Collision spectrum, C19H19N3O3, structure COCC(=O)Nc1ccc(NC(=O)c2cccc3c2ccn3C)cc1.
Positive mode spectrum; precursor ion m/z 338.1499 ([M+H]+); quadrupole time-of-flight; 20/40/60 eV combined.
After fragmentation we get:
strong (>30%): 158.061 130.066 338.151 132.082
medium (5-30%): 103.055 117.058 77.039 119.061
Collision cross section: 188.3
